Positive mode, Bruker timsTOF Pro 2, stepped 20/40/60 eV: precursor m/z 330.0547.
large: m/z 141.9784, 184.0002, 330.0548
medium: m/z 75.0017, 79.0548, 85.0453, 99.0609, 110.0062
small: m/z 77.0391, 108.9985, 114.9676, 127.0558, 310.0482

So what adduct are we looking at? [M+H]+
Formula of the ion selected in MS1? C13H14F2N3OS2+
Write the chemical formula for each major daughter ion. 310.0482 C13H13FN3OS2+, 184.0002 C6H6N3S2+, 99.0609 C6H8F+, 85.0453 C5H6F+, 79.0548 C6H7+
Molecular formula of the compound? C13H13F2N3OS2
Identify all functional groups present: amide; thiophene
Molecular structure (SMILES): O=C(CC1CCCC1(F)F)Nc1nc(-c2ccsc2)ns1
